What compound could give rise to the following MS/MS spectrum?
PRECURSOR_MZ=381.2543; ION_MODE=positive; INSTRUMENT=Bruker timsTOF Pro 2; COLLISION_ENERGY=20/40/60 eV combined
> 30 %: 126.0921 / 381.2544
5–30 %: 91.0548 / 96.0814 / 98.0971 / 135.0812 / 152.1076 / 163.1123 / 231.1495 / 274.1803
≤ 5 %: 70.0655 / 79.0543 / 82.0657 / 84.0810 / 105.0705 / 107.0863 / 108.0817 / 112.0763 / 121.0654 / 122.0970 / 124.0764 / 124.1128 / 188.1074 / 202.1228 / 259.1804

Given [M+H]+, one obtains M = 381.2543 - 1.0073 = 380.2470 Da.
Only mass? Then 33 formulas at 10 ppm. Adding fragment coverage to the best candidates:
C21H33FN2O3 -1.3 ppm, 100%
C24H32N2O2 +1.7 ppm, 100%
C17H29FN8O +5.8 ppm, 100%
C21H36N2O2S -7.2 ppm, 100%
Tied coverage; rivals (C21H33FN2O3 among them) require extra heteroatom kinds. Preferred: C24H32N2O2, +1.7 ppm, RDBE 10.
Given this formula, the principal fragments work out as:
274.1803 C17H24NO2+, loss of C7H9N
231.1495 C14H19N2O+, loss of C10H14O
126.0921 C7H12NO+, loss of C17H21NO
98.0971 C6H12N+, loss of C18H21NO2
91.0548 C7H7+, loss of C17H26N2O2; benzyl/tropylium
Fragments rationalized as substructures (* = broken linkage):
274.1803 *C(=O)C1CCN(CCCOc2ccc(C)c(C)c2)CC1
231.1495 *CN1CCC(C(=O)NCc2ccccc2)CC1
126.0921 *CN1CCC(C(*)=O)CC1
98.0971 *CN1CCC(*)CC1
Top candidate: N-benzyl-1-[3-(3,4-dimethylphenoxy)propyl]piperidine-4-carboxamide, C24H32N2O2, SMILES Cc1ccc(OCCCN2CCC(C(=O)NCc3ccccc3)CC2)cc1C
